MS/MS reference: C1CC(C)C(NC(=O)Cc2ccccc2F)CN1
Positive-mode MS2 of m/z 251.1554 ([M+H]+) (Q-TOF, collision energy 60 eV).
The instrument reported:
Minor (≤ 5 %): 79.055,82.065 [C5H8N+],89.039 [C7H5+]
Moderate (5–30 %): 98.097 [C6H12N+]
Major (> 30 %): 83.030,109.046 [C7H6F+]
Ion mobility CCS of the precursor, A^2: 156.7
